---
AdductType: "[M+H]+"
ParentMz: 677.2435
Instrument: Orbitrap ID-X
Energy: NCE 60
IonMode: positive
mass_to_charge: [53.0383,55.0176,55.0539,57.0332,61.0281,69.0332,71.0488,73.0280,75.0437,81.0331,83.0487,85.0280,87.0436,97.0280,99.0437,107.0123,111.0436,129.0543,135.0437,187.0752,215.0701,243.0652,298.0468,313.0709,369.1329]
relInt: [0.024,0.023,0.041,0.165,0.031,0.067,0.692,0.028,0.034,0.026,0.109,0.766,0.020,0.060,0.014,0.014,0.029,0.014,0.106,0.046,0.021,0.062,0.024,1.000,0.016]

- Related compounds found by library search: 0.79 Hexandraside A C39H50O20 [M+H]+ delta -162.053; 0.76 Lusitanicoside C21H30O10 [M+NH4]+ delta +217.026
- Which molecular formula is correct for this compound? C33H40O15
- Based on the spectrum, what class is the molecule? Phenylpropanoids and polyketides > Flavonoids > Flavonoid glycosides
- Biosynthetic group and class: Shikimates and Phenylpropanoids; Flavonoids; Flavonols
- Which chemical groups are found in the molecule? phenol, alcohol, methoxy, glycoside, benzene ring, prenyl
- Annotated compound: Sagittatoside A
- Predicted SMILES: COc1ccc(-c2oc3c(CC=C(C)C)c(O)cc(O)c3c(=O)c2OC2OC(C)C(O)C(O)C2OC2OC(CO)C(O)C(O)C2O)cc1
